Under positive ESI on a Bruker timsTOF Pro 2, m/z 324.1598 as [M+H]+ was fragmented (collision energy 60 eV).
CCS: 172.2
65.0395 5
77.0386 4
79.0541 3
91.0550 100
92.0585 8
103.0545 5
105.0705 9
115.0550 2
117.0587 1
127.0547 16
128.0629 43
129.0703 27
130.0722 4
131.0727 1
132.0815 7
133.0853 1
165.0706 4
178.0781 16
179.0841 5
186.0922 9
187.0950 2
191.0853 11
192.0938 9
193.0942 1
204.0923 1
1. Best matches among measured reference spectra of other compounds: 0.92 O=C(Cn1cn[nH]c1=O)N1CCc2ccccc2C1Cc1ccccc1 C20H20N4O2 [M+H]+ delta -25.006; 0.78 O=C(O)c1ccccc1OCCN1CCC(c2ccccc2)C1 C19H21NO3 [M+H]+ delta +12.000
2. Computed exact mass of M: 323.1521
3. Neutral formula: C20H21NO3
4. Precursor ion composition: C20H22NO3+
5. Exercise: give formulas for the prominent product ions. 129.0703 C10H9+; 128.0629 C10H8+; 91.0550 C7H7+
6. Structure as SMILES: O=C(O)CCC(=O)N1CCc2ccccc2C1Cc1ccccc1
